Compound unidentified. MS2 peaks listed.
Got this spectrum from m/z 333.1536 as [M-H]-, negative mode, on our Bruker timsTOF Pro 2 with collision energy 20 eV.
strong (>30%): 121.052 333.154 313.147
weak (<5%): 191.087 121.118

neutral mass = 334.1605
precursor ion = C17H19F2N4O-
neutral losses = FH (hydrogen fluoride) to 313.147
formula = C17H20F2N4O
rdbe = 9
smiles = O=C(CCc1nnc[nH]1)NC1(c2ccc(F)cc2F)CCCCC1
